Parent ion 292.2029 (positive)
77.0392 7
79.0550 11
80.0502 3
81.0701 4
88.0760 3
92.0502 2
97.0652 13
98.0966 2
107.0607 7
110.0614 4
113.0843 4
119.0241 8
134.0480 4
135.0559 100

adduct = [M+H]+
formula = C16H25N3O2
precursor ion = C16H26N3O2+
fragments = 135.0559 C7H7N2O+, 97.0652 C6H9O+, 79.0550 C6H7+
smiles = CCCN(CC1CCCCO1)C(=O)Nc1ccncc1C
name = 1-(3-methylpyridin-4-yl)-3-[(oxan-2-yl)methyl]-3-propylurea
instrument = Bruker timsTOF Pro 2
collision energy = 60 eV
ccs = 171.2
